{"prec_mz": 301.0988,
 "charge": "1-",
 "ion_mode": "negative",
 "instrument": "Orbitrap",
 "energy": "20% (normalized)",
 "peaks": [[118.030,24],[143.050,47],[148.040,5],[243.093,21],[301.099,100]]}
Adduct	[M-H]-
Formula	C19H14N2O2
Smiles	N#Cc1ccccc1NC(=O)COc1ccc2ccccc2c1
Name	N-(2-cyanophenyl)-2-(2-naphthyloxy)acetamide
